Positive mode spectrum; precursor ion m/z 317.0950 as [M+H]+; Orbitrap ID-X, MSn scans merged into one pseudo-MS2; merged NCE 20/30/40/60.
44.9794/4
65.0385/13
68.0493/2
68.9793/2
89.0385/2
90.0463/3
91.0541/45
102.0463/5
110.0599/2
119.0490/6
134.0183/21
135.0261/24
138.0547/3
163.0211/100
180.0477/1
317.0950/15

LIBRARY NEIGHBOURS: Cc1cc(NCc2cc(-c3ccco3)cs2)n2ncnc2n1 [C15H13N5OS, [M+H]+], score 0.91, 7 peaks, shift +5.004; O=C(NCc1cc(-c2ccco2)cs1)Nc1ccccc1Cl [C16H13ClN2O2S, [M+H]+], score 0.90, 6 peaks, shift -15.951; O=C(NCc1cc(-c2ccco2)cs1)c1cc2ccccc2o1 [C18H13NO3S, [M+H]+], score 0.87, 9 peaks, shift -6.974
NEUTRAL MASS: 316.0882
CANDIDATE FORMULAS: C19H12F4 (+0.7 ppm), C16H16N2O3S (-1.4 ppm), C10H15F3N2O6 (-1.6 ppm), C12H19ClF2O5 (-3.7 ppm); 34 CHNOPSFCl formulas within 5 ppm
FORMULA: C16H16N2O3S
FRAGMENTS: 163.0211 C9H7OS+; 138.0547 C7H8NO2+; 135.0261 C8H7S+; 134.0183 C8H6S+
SMILES: Cc1noc(C)c1CC(=O)NCc1cc(-c2ccco2)cs1
